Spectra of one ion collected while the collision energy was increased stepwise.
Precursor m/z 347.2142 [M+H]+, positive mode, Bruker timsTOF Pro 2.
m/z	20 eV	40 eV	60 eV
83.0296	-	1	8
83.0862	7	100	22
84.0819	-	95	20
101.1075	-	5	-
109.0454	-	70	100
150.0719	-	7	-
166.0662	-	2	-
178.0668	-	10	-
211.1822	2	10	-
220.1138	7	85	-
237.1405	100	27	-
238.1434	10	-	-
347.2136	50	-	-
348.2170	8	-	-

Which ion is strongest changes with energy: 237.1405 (C13H18FN2O+) at the low end, 109.0454 (C7H6F+) at the high end.
Formula: C20H27FN2O2
Smiles: O=C(NC1CCN(C(=O)Cc2cccc(F)c2)CC1)C1CCCCC1
